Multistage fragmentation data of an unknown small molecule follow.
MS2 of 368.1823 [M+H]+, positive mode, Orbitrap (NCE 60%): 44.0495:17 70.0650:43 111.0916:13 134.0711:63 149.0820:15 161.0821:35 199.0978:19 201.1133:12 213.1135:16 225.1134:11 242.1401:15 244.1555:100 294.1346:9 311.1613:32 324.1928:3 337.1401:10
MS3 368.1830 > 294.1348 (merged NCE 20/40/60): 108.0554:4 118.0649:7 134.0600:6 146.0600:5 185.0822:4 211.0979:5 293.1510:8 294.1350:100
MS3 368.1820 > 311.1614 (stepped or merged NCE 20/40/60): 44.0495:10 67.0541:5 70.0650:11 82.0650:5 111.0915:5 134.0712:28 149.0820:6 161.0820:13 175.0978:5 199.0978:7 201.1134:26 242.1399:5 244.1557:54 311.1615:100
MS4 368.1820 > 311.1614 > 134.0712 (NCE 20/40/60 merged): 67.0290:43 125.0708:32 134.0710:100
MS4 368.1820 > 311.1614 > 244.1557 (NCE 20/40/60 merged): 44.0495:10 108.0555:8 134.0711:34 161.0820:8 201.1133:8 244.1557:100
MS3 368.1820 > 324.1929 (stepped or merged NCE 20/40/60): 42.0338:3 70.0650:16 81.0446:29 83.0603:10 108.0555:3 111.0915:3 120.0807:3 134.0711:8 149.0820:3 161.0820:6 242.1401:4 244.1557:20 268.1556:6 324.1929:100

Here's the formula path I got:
C18H22N7O2+ -(CO2)-> C17H22N7+
Formula	C18H21N7O2
Smiles	c1(N2CC3CN(c4nccn5nc(C)cc45)CC3C2)cc(=O)n(C)c(=O)[nH]1
